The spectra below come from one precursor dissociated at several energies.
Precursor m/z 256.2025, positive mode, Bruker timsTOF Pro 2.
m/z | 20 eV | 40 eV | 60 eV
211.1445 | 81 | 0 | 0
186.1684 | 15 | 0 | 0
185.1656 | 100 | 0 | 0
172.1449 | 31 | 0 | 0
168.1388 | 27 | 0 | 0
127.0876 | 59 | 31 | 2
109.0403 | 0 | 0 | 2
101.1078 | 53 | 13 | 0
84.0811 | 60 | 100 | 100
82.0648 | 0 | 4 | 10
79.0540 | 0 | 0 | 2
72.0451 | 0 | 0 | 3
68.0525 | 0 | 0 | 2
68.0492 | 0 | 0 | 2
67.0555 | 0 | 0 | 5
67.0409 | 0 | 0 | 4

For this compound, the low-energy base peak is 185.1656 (C10H21N2O+) and the high-energy base peak is 84.0811 (C5H10N+).
{"adduct": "[M+H]+", "fragments": "211.1445 C11H19N2O2+, 185.1656 C10H21N2O+, 172.1449 C8H18N3O+, 168.1388 C10H18NO+, 127.0876 C6H11N2O+, 101.1078 C5H13N2+, 84.0811 C5H10N+", "formula": "C13H25N3O2", "smiles": "CCNC(=O)NC1CCN(C(=O)CC(C)C)CC1"}
